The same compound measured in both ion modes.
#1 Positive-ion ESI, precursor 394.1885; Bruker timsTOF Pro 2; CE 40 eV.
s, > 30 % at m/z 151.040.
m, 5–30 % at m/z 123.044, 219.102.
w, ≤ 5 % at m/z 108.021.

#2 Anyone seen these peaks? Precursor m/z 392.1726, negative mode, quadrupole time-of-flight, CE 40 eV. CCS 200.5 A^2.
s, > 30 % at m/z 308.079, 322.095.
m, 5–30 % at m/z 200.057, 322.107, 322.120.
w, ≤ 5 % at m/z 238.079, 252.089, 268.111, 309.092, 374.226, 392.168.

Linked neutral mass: 393.1812 from 394.1885 as [M+H]+; 393.1799 from 392.1726 as [M-H]-
FORMULA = C21H23N5O3
FRAGMENTS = from the [M+H]+ precursor, 219.102 C13H15O3+; 151.040 C8H7O3+; 123.044 C7H7O2+
SMILES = COc1ccc(C(=O)Nc2ccnn2-c2ccc(C)nn2)cc1OC1CCCC1
NAME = 3-(cyclopentyloxy)-4-methoxy-N-[1-(6-methylpyridazin-3-yl)-1H-pyrazol-5-yl]benzamide
